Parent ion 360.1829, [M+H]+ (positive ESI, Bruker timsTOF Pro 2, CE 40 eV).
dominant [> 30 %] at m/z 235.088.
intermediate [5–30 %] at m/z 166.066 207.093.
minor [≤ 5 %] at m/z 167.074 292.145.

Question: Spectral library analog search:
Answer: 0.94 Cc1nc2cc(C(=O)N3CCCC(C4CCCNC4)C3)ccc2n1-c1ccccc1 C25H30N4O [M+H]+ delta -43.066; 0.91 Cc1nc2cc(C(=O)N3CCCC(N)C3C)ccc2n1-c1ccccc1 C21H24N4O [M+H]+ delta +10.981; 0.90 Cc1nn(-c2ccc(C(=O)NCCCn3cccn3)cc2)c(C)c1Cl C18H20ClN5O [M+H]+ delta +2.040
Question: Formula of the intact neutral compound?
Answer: C21H21N5O
Question: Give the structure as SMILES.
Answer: Cc1nc2cc(C(=O)NCCCn3cccn3)ccc2n1-c1ccccc1
